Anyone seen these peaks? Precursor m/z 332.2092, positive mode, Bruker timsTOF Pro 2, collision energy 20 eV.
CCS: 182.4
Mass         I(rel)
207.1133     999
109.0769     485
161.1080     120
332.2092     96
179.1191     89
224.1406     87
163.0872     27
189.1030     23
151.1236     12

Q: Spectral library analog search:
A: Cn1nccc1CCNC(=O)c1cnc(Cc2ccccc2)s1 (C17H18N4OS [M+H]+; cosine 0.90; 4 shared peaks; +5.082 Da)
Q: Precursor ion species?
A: [M+H]+
Q: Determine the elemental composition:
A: C17H25N5O2
Q: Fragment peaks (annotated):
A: 207.1133 C11H15N2O2+, 161.1080 C10H13N2+, 109.0769 C6H9N2+
Q: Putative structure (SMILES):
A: CCn1cc(C(=O)NC(C)c2ccn(C)n2)c(C2CCOCC2)n1
Q: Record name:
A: 1-ethyl-N-[1-(1-methyl-1H-pyrazol-3-yl)ethyl]-3-(oxan-4-yl)-1H-pyrazole-4-carboxamide
